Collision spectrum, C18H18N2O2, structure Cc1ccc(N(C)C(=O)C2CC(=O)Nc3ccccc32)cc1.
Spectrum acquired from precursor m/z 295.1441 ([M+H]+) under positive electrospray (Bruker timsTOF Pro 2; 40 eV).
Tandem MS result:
{"mzs": [106.065, 107.073, 118.066, 122.097, 128.050, 146.060, 150.092],
 "intensities": [0.03, 0.22, 0.04, 0.14, 0.76, 1.00, 0.04],
 "annotation": ["C7H8N+", "C7H9N+", "C8H8N+", "C8H12N+", "C9H6N+", "C9H8NO+", "C9H12NO+"]}
CCS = 167.9
